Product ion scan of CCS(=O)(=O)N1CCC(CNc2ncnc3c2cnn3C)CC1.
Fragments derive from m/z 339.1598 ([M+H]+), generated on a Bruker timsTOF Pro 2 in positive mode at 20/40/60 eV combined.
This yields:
    96.081 4 (C6H10N+)
    98.097 31 (C6H12N+)
    133.051 4 (C6H5N4+)
    135.067 4 (C6H7N4+)
    149.070 4
    150.078 14 (C6H8N5+)
    162.059 5 (C6H12NO2S+)
    162.078 8 (C7H8N5+)
    163.085 4
    190.090 14 (C8H16NO2S+)
    190.109 6 (C9H12N5+)
    339.160 100 (C14H23N6O2S+)
CCS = 173.2
